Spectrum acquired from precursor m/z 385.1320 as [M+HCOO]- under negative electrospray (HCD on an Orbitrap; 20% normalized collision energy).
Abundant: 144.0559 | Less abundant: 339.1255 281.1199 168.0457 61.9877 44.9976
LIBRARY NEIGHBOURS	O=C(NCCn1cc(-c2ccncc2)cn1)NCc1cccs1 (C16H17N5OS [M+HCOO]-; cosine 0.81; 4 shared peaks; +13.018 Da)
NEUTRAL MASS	340.1336
CANDIDATE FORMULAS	C11H22F5N2O2P (-0.3 ppm), C18H17FN4O2 (+0.7 ppm), C12H22ClF5N2O (-0.8 ppm), C18H25FOS2 (+2.1 ppm), C12H23Cl2FN6 (-2.1 ppm); 28 CHNOPSFCl formulas within 5 ppm
FORMULA	C18H17FN4O2
FRAGMENTS	339.1255 C18H16FN4O2-
NAME	2-(4-fluorophenoxy)-N-{2-[4-(pyridin-4-yl)-1H-pyrazol-1-yl]ethyl}acetamide
SMILES	O=C(COc1ccc(F)cc1)NCCn1cc(-c2ccncc2)cn1
